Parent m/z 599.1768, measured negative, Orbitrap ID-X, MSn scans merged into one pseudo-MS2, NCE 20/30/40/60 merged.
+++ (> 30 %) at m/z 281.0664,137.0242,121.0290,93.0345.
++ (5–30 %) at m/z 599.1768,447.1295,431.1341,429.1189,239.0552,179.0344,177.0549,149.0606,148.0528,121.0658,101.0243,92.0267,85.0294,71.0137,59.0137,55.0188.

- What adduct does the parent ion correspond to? [M-H]-
- What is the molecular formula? C30H32O13
- Write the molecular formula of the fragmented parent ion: C30H31O13-
- What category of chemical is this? Lipids and lipid-like molecules / Prenol lipids
- NPClassifier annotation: Terpenoids / Monoterpenoids
- Substructures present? ester, phenol, alcohol, glycoside, benzene ring
- What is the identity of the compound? mudanpioside C
- Canonical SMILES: C12(O)CC3(C)OC(O1)C1(COC(=O)c4ccccc4)C2CC31OC1OC(COC(=O)c2ccc(O)cc2)C(O)C(O)C1O
- Reported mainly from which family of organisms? Paeoniaceae
